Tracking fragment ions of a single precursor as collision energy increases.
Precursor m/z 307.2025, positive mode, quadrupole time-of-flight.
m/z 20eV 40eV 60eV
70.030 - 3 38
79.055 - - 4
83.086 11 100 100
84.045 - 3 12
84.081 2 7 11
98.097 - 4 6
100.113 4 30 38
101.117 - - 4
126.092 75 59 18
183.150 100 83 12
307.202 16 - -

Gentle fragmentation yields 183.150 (C10H19N2O+) as the main ion, while stronger fragmentation makes 83.086 (C6H11+) the main ion.
adduct	[M+H]+
fragments	183.150 C10H19N2O+, 126.092 C7H12NO+, 100.113 C6H14N+, 84.081 C5H10N+, 84.045 C4H6NO+, 83.086 C6H11+, 70.030 C3H4NO+
formula	C17H26N2O3
smiles	COc1cccc(OC(C)CNC(=O)N2C(C)CCC2C)c1
